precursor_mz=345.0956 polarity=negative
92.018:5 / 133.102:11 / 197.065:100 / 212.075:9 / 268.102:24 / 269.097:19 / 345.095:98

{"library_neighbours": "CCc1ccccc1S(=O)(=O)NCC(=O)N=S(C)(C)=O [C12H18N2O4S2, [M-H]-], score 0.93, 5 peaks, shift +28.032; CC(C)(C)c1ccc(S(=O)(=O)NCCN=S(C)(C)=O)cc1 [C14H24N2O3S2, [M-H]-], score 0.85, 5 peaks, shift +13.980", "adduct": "[M-H]-", "neutral_mass": "346.1021", "formula": "C14H22N2O4S2", "precursor_ion": "C14H21N2O4S2-", "fragments": "212.075 C10H14NO2S-, 197.065 C10H13O2S-, 133.102 C10H13-, 92.018 C2H6NOS-", "smiles": "CC(C)(C)c1ccc(S(=O)(=O)NCC(=O)N=S(C)(C)=O)cc1", "instrument": "Bruker timsTOF Pro 2", "collision_energy": "20/40/60 eV combined", "ccs": "186.5"}
